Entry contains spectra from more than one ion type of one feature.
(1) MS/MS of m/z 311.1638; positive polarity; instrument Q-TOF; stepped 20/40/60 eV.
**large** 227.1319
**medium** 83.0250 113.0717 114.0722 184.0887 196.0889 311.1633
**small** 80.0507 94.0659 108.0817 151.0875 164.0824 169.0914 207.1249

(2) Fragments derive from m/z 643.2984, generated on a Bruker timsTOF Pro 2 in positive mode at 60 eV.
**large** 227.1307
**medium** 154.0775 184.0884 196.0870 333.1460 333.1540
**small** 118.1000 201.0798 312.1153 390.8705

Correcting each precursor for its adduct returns 310.1565 from 311.1638 as [M+H]+; 310.1546 from 643.2984 as [2M+Na]+.
Question: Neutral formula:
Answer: C13H19FN6O2
Question: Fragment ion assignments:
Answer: from the [M+H]+ precursor, 227.1319 C10H16FN4O+; 196.0889 C9H11FN3O+; 184.0887 C8H11FN3O+; 114.0722 C6H9FN+
Question: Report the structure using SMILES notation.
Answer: Cc1noc(CN(C)CC2CC(F)CN2c2nnc(C)o2)n1
